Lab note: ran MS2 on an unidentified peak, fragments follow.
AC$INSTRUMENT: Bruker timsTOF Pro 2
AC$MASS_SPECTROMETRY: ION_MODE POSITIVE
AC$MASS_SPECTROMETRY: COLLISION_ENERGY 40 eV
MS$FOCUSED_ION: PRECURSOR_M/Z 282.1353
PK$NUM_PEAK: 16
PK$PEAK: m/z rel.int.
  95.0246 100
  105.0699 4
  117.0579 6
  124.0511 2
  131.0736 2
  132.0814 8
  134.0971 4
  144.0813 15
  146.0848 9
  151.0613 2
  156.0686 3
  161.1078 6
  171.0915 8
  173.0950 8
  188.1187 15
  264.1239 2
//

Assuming [M+H]+, what neutral mass results? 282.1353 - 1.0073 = 281.1280 Da.
Considering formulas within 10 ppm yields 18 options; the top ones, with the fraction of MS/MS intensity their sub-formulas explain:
C7H17ClFN9 +0.3 ppm, 96%
C15H15N5O +1.3 ppm, 99%
C12H16FN5O2 -2.8 ppm, 99%
C13H20N3O2P -4.6 ppm, 98%
Fragment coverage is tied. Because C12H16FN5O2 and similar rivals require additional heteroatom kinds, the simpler C15H15N5O is chosen (+1.3 ppm; RDBE 11).
So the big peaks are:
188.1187 C11H14N3+, loss of C4H2N2O
171.0915 C11H11N2+, loss of C4H5N3O
105.0699 C8H9+, loss of C7H7N5O
95.0246 C4H3N2O+, loss of C11H13N3
Q: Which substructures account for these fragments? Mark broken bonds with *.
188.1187 *Nc1cnn(-c2ccc(C)cc2C)c1
171.0915 *c1cnn(-c2ccc(C)cc2C)c1
105.0699 *c1ccc(C)cc1C
95.0246 *C(=O)c1cc[nH]n1
The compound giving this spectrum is N-[1-(2,4-dimethylphenyl)-1H-pyrazol-4-yl]-1H-pyrazole-3-carboxamide, C15H15N5O, SMILES O=C(Nc1cnn(-c2ccc(C)cc2C)c1)c1cc[nH]n1.
